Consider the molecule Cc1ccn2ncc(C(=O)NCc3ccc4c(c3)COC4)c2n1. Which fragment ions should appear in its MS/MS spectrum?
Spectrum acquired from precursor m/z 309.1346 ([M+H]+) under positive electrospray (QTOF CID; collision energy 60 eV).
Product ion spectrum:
TALL (>30%)	105.0454,132.0564 [C7H6N3+],160.0512 [C8H6N3O+]
MEDIUM (5-30%)	77.0396 [C6H5+],78.0346,79.0551 [C6H7+],93.0455,103.0550 [C8H7+],105.0706 [C8H9+]
SHORT (<5%)	130.0406 [C7H4N3+]
